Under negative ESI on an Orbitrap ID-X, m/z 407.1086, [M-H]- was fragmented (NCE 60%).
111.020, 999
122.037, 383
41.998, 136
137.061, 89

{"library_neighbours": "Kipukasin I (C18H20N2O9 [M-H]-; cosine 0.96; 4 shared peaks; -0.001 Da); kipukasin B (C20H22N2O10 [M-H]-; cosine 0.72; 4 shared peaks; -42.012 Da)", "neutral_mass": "408.1169", "candidate_formulas": "C18H20N2O9 (-2.5 ppm), C22H20F4OS (-3.0 ppm), C14H21F5N2O4S (+4.1 ppm), C15H30Cl2O6S (+4.6 ppm); 100 CHNOPSFCl formulas within 5 ppm", "formula": "C18H20N2O9", "np_class": "Carbohydrates > Nucleosides", "smiles": "O(C)c1cc(O)cc(C)c1C(=O)OC1C(O)C(CO)OC1n1ccc(=O)[nH]c1=O", "name": "Kipukasin H"}
